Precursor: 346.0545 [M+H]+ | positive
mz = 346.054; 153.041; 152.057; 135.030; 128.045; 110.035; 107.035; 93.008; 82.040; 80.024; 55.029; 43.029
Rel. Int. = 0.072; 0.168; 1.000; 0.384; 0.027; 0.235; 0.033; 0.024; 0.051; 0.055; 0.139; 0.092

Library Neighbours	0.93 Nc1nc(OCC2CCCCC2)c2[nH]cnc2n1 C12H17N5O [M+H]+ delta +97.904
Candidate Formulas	C11H20ClNO5S2 (+0.2 ppm), C10H12N5O7P (-0.6 ppm), C11H12ClN5O6 (-1.1 ppm), C12H15F4NO2S2 (-2.3 ppm), C11H15Cl2F2N3O3 (+4.0 ppm); 55 CHNOPSFCl formulas within 5 ppm
Formula	C10H12N5O7P
Precursor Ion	C10H13N5O7P+
Rdbe	8
Groups	alcohol, phosphate, guanidine
Smiles	O1CC2OC(N3C=NC4C(=O)N=C(N)N=C43)C(O)C2OP1(=O)O
Instrument	Orbitrap ID-X, MSn scans merged into one pseudo-MS2
Collision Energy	NCE 20/30/40/60 merged
